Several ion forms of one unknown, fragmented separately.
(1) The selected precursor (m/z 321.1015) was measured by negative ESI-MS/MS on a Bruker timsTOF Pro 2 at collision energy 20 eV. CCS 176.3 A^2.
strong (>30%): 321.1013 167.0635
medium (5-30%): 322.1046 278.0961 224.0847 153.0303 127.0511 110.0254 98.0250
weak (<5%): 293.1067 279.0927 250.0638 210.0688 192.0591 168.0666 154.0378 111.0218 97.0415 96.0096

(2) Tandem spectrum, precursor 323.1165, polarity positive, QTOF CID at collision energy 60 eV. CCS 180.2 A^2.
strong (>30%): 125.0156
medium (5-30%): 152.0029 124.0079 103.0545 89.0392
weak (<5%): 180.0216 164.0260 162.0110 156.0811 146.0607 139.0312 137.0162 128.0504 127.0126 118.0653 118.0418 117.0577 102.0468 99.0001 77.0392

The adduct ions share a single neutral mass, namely 322.1088 from 321.1015 as [M-H]-; 322.1092 from 323.1165 as [M+H]+.
1. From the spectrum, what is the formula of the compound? C16H19ClN2O3
2. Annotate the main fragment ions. from the [M+H]+ precursor, 152.0029 C8H5ClO+, 146.0607 C9H8NO+, 125.0156 C7H6Cl+, 124.0079 C7H5Cl+, 89.0392 C7H5+
3. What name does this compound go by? 2-[2-(3-chlorophenyl)-3-methylbutanoyl]-5-oxa-2,7-diazaspiro[3.4]octan-6-one
4. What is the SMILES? CC(C)C(C(=O)N1CC2(CNC(=O)O2)C1)c1cccc(Cl)c1
